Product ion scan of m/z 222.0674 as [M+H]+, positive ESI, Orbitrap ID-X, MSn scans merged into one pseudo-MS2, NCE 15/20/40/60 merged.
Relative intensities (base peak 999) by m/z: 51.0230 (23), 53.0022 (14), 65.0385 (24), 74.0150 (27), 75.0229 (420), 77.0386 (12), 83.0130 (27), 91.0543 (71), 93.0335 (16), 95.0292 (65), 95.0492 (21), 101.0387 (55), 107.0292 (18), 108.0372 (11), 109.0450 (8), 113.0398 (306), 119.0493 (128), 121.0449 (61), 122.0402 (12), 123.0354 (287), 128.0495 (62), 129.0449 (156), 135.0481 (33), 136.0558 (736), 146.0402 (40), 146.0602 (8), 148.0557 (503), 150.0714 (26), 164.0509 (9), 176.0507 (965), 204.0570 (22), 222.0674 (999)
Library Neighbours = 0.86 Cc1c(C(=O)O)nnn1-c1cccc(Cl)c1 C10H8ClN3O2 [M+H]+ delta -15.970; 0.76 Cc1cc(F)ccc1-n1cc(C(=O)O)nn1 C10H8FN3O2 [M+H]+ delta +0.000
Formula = C10H8FN3O2
Precursor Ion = C10H9FN3O2+
Smiles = Cc1c(C(=O)O)nnn1-c1ccc(F)cc1
